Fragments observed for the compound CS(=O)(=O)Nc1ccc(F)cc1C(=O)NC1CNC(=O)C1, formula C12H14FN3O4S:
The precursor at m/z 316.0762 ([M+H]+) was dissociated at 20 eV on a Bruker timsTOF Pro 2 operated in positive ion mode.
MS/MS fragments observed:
84.0446  100 [C4H6NO+];
101.0710  12 [C4H9N2O+];
154.0534  6;
155.0609  3 [C10H7N2+];
216.0127  64 [C8H7FNO3S+];
218.0085  4;
233.0394  14 [C8H10FN2O3S+];
237.0907  6 [C11H12FN3O2+];
316.0768  20 [C12H15FN3O4S+]
CCS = 158.8
